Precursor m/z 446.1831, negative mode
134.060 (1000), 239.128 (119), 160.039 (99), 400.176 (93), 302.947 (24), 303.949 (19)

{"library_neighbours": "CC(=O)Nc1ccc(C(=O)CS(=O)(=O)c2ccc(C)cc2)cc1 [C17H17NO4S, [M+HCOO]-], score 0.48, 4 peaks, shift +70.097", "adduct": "[M+HCOO]-", "formula": "C23H23N5O2", "precursor_ion": "C24H24N5O4-", "name": "3-(3-ACETYLPHENYL)-1-{3-[6-(PYRROLIDIN-1-YL)PYRIDAZIN-3-YL]PHENYL}UREA", "smiles": "CC(=O)c1cccc(NC(=O)Nc2cccc(-c3ccc(N4CCCC4)nn3)c2)c1", "instrument": "Orbitrap ID-X", "collision_energy": "NCE 20%"}
